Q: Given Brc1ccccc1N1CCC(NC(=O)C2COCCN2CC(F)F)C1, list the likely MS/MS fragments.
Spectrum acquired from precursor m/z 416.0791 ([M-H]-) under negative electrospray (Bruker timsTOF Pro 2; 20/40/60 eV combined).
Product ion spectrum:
m/z 396.074 : 100; 153.067 : 23; 78.919 : 20; 123.056 : 7; 416.082 : 7
CCS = 188.5
